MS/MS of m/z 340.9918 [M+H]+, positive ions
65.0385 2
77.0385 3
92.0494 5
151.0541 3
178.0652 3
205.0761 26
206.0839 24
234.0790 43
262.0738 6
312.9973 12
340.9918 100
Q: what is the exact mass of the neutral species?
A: 339.9847
Q: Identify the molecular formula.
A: C16H9BrN2O2
Q: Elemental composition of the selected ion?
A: C16H10BrN2O2+
Q: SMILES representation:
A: c1cccc2[nH]c(-c3cc4cc(Br)ccc4oc3=O)nc12
Q: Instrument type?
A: Orbitrap ID-X, MSn scans merged into one pseudo-MS2
Q: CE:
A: NCE 20/40/60 merged
